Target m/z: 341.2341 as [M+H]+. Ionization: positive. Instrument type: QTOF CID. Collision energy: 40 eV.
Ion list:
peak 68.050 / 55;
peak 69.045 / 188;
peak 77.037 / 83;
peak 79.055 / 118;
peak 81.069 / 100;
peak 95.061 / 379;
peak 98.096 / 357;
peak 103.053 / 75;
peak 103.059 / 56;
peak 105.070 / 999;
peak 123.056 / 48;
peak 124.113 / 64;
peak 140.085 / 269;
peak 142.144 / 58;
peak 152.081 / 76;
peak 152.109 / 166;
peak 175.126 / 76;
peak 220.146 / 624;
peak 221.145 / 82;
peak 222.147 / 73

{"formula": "C20H28N4O", "smiles": "CC(NC1(CNC(=O)C(C)n2ccnc2)CCCC1)c1ccccc1"}
